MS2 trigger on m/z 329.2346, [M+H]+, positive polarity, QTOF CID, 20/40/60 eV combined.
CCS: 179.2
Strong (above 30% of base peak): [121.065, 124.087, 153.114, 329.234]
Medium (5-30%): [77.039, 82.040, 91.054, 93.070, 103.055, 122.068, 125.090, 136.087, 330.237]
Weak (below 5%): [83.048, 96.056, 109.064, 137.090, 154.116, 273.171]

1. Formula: C19H28N4O
2. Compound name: {1-[4-(tert-butoxy)phenyl]ethyl}({5H,6H,7H,8H-[1,2,4]triazolo[4,3-a]pyridin-3-yl}methyl)amine
3. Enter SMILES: CC(NCc1nnc2n1CCCC2)c1ccc(OC(C)(C)C)cc1
